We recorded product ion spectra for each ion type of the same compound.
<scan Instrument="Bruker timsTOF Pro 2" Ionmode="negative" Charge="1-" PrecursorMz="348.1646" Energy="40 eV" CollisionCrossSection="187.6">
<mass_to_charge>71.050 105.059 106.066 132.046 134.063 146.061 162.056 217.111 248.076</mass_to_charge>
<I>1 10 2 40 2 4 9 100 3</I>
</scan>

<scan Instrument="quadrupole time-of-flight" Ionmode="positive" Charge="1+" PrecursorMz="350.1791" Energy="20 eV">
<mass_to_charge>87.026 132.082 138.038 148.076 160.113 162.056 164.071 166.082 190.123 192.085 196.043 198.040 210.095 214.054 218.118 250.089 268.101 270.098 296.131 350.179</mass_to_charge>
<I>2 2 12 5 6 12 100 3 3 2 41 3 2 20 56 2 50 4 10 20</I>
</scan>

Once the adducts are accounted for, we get 349.1719 from 348.1646 as [M-H]-, 349.1718 from 350.1791 as [M+H]+.
1. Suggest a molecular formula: C19H27NO3S
2. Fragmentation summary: from the [M+H]+ precursor, 268.101 C13H18NO3S+; 218.118 C13H16NO2+; 214.054 C9H12NO3S+; 196.043 C9H10NO2S+; 164.071 C9H10NO2+
3. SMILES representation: O=S(Cc1cccc(NC(=O)COCC2CC2)c1)C1CCCCC1
